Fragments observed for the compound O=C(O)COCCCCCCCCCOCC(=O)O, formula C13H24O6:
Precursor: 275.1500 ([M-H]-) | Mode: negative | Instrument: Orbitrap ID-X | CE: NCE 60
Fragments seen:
# Peak m/z|Relative
72.9925|0.13
75.0081|1.00
171.1378|0.15
199.1331|0.17
217.1434|0.61
